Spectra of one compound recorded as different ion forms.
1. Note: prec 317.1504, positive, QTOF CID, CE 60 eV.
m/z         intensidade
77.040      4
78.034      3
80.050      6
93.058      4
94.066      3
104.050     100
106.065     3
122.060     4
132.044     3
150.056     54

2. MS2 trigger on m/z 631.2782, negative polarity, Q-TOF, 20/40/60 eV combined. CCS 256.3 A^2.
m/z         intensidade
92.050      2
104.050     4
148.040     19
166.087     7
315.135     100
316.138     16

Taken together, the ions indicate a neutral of 316.1431 from 317.1504 as [M+H]+; 316.1427 from 631.2782 as [2M-H]-.
FORMULA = C17H20N2O4
FRAGMENTS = from the [M+H]+ precursor, 150.056 C8H8NO2+; 104.050 C7H6N+; 93.058 C6H7N+; 80.050 C5H6N+; 77.040 C6H5+
SMILES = O=C(O)C(Cc1ccncc1)NC(=O)C12CC1COC21CCC1
